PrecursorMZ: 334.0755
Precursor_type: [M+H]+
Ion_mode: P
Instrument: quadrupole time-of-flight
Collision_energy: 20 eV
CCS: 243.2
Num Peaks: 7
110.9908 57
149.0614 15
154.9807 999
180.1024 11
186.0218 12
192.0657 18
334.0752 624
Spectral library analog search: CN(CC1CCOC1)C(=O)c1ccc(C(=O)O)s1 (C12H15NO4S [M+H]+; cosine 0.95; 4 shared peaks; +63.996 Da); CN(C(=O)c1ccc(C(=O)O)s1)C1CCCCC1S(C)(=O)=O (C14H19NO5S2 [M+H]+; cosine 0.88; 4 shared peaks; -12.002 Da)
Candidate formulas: C13H17Cl2F4N (+2.4 ppm), C11H14Cl2FN7 (+3.1 ppm), C16H15NO5S (+3.4 ppm), C15H16N3O2PS (-5.6 ppm), C11H16ClN5O3S (+6.0 ppm); 76 CHNOPSFCl formulas within 10 ppm
Which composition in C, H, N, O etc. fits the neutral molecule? C16H15NO5S
Which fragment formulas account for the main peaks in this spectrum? 154.9807 C6H3O3S+; 110.9908 C5H3OS+
Detected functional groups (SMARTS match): carboxylic acid; amide; benzene ring; thiophene
Output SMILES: CN(CC1COc2ccccc2O1)C(=O)c1ccc(C(=O)O)s1
